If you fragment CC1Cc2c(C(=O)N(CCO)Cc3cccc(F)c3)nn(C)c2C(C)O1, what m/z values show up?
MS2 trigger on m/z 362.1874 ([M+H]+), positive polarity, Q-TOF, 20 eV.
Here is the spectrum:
strong (>30%): 152.0878 [C9H11FN+] 193.0981 362.1880 [C19H25FN3O3+]
medium (5-30%): 109.0452 [C7H6F+] 191.0818 [C10H11N2O2+] 236.1400 252.1335 [C12H18N3O3+] 257.1095 [C15H14FN2O+] 275.1562 318.1615 [C17H21FN3O2+] 344.1766 [C19H23FN3O2+]
weak (<5%): 211.1082
